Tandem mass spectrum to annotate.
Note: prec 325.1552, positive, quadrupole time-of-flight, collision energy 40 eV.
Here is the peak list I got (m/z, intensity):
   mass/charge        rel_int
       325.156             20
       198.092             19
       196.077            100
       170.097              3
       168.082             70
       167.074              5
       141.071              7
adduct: [M+H]+
formula: C19H20N2O3
rdbe: 11
groups: carboxylic acid; amide; benzene ring; pyridine; piperidine
smiles: Cc1nc(-c2ccccc2)ccc1C(=O)N1CCCC(C(=O)O)C1
